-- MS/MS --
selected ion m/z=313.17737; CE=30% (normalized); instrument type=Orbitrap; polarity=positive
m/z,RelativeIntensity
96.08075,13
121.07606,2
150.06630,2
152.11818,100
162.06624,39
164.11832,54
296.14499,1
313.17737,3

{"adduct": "[M+H]+", "formula": "C16H20N6O", "fragments": "164.11832 C9H14N3+, 162.06624 C8H8N3O+, 152.11818 C8H14N3+, 96.08075 C6H10N+", "smiles": "n1c(CN2CCC(c3ncc[nH]3)CC2)[nH]c2ccc(OC)nc12"}
